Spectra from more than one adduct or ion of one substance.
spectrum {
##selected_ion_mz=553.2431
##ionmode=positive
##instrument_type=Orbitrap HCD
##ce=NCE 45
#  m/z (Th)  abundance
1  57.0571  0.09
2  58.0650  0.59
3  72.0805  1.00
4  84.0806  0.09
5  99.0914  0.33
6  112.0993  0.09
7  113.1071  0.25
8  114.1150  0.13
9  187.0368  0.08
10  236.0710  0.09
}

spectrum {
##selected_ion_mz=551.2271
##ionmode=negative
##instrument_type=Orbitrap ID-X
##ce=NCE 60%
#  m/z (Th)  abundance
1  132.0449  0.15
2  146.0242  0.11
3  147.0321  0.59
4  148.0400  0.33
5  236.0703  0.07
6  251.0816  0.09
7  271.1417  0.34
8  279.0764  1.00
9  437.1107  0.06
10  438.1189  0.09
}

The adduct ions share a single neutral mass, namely 552.2358 from 553.2431 as [M+H]+, 552.2344 from 551.2271 as [M-H]-.
Give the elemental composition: C30H31F3N4O3. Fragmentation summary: from the [M-H]- precursor, 279.0764 C16H11N2O3-, 271.1417 C14H18F3N2-, 148.0400 C8H6NO2-, 146.0242 C8H4NO2-, 132.0449 C8H6NO-. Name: DDR1-IN-1. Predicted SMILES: CCN1CCN(Cc2ccc(C(=O)Nc3ccc(C)c(Oc4ccc5c(c4)CC(=O)N5)c3)cc2C(F)(F)F)CC1.
